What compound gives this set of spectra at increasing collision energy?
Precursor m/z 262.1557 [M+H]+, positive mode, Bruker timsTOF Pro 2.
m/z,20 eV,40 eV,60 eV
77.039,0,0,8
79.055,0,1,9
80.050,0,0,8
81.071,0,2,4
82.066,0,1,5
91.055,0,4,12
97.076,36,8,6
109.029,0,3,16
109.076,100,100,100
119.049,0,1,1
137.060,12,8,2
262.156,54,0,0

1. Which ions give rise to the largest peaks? 137.060 C8H9O2+, 109.076 C6H9N2+, 109.029 C6H5O2+, 97.076 C5H9N2+, 91.055 C7H7+
2. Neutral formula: C14H19N3O2
3. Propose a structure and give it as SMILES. Cc1c(CNC(=O)c2occc2C(C)C)cnn1C
